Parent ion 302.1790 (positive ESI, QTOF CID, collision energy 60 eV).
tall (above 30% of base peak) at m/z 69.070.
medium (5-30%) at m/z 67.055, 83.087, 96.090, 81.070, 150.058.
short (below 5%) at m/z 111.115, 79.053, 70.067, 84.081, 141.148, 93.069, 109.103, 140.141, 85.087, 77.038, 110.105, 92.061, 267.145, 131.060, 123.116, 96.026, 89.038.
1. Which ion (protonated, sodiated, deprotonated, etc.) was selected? [M+H]+
2. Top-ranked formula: C15H27NO3S
3. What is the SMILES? CC1CN(C(=O)CC2CCCCC2(C)C)CCS1(=O)=O
